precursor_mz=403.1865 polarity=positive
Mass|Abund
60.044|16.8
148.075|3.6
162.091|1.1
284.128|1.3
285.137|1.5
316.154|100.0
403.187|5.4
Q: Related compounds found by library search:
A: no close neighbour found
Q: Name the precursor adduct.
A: [M+H]+
Q: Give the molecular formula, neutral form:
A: C21H26N2O6
Q: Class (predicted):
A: Stilbenes
Q: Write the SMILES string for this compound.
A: COc1ccc(C=Cc2cc(OC)c(OC)c(OC)c2)cc1NC(=O)C(N)CO
Q: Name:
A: Ombrabulin
Q: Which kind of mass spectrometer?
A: Orbitrap ID-X
Q: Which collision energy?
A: NCE 20%
